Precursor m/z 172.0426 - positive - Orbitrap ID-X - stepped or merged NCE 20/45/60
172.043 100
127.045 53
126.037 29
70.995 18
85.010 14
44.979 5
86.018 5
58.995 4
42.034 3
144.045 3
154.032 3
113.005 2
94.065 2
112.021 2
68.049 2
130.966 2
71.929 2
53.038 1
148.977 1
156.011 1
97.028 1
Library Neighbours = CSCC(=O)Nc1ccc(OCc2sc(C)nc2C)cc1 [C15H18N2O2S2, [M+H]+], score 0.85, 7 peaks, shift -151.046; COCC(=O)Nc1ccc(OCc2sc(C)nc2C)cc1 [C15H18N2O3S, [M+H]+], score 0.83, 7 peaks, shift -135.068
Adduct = [M+H]+
Candidate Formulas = C7H9NO2S (-0.4 ppm), C5H3F2N5 (-1.9 ppm)
Formula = C7H9NO2S
Fragments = 127.045 C6H9NS+; 126.037 C6H8NS+
Smiles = Cc1nc(C)c(CC(=O)O)s1
